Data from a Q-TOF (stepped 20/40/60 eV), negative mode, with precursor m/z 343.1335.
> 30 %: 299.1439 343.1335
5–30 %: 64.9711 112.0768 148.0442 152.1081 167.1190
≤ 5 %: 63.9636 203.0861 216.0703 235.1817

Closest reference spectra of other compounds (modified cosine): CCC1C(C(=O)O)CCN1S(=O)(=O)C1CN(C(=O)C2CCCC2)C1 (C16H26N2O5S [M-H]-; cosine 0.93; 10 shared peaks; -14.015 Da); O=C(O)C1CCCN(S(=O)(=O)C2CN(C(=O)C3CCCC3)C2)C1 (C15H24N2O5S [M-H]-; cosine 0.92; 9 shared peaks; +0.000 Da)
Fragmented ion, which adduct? [M-H]-
Molecule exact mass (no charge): 344.1406
What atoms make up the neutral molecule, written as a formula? C15H24N2O5S
Which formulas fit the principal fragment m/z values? 299.1439 C14H23N2O3S-, 148.0442 C5H10NO2S-, 112.0768 C6H10NO-
Which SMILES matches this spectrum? CC1CN(S(=O)(=O)C2CN(C(=O)C3CCCC3)C2)CC1C(=O)O
